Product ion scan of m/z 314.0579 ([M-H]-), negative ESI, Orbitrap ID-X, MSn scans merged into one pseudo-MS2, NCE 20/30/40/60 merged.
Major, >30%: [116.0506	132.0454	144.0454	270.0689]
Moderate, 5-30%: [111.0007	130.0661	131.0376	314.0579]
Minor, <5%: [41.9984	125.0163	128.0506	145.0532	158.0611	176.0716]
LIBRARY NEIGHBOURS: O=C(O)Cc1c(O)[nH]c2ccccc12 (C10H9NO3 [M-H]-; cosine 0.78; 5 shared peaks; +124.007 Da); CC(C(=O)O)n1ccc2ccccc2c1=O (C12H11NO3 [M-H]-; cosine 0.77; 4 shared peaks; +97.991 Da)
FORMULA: C17H14ClNO3
SMILES: O=C(O)CN1C(=O)C(Cc2ccc(Cl)cc2)c2ccccc21
